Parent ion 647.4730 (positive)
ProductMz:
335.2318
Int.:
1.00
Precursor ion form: [2M+Na]+. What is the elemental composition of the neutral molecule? C17H32N2O3. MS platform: Bruker timsTOF Pro 2. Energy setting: 40 eV. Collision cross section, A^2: 270.0.
